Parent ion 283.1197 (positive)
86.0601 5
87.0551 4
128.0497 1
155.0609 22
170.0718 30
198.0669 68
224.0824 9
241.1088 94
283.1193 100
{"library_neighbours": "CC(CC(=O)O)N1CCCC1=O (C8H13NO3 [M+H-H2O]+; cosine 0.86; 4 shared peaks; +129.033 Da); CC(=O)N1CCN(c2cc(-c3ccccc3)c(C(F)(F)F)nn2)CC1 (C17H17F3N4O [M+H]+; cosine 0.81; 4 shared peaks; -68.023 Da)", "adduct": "[M+H]+", "formula": "C15H14N4O2", "fragments": "241.1088 C13H13N4O+; 198.0669 C11H8N3O+; 170.0718 C10H8N3+", "rdbe": "11", "smiles": "CC(=O)NC(C)c1nc(-c2ccc3ccccc3n2)no1", "instrument": "Bruker timsTOF Pro 2", "collision_energy": "20 eV", "ccs": "166.2"}
